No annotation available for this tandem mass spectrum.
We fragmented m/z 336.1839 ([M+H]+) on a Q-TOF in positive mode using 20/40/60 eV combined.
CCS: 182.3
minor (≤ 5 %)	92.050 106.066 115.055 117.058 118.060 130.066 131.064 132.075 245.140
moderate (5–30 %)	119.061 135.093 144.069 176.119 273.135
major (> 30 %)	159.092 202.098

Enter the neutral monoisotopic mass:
335.1758
Give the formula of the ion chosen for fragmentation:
C16H23FN5O2+
Assign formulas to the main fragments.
119.061 C7H7N2+
Which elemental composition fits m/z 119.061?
C7H7N2+
m/z 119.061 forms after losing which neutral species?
C9H16FN3O2
Formula:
C16H22FN5O2
How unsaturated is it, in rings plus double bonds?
8
Groups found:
amide; urea; benzene ring; pyrazole
Compound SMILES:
CC(NC(=O)NCCc1nn(C)c2ccccc12)C(=O)NCCF
